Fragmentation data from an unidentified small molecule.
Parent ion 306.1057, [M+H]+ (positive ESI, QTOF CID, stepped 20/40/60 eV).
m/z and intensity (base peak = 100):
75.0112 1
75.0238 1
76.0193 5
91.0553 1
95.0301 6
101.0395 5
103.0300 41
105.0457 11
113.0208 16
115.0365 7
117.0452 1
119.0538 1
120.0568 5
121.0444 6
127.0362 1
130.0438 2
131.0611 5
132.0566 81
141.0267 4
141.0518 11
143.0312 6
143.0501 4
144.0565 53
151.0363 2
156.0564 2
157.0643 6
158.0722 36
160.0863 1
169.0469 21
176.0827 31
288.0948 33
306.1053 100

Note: [M+H]+ assumed; M = 306.1057 - 1.0073 = 305.0984 Da.
Candidates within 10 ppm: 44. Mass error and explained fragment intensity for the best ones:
C12H14F3N3O3 -1.0 ppm, 98%
C15H13F2N3O2 +2.8 ppm, 100%
C8H10F3N9O +7.8 ppm, 100%
C10H16FN5O3S +8.6 ppm, 99%
Fragment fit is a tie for C15H13F2N3O2 and C8H10F3N9O. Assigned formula C15H13F2N3O2 (+2.8 ppm, RDBE 10).
How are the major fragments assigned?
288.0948 C15H12F2N3O+, loss of water (H2O)
169.0469 C9H7F2O+, loss of C6H7N3O
143.0312 C7H5F2O+, loss of C8H9N3O
141.0518 C8H7F2+, loss of C7H7N3O2
121.0444 C8H6F+, loss of C7H8FN3O2
115.0365 C6H5F2+, loss of C9H9N3O2
113.0208 C6H3F2+, loss of C9H11N3O2
Which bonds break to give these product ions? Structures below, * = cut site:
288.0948 *C(CNc1cc(C#N)ccn1)COc1ccc(F)c(F)c1
169.0469 *CC(*)COc1ccc(F)c(F)c1
143.0312 *COc1ccc(F)c(F)c1
115.0365 *c1ccc(F)c(F)c1
Conclusion: 2-{[3-(3,4-difluorophenoxy)-2-hydroxypropyl]amino}pyridine-4-carbonitrile, C15H13F2N3O2, N#Cc1ccnc(NCC(O)COc2ccc(F)c(F)c2)c1.
